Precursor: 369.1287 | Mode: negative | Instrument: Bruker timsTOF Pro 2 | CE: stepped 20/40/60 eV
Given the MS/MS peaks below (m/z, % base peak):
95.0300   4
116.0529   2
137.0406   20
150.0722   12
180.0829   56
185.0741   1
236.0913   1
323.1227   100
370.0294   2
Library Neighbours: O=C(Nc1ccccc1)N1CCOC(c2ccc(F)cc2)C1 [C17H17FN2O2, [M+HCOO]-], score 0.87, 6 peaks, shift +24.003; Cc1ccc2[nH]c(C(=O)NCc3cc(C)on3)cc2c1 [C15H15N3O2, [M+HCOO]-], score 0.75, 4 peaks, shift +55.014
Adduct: [M+HCOO]-
Neutral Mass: 324.1308
Formula: C16H21FN2O2S
Rdbe: 7
Smiles: O=C(NC1CCSCC1)N1CCOC(c2cccc(F)c2)C1
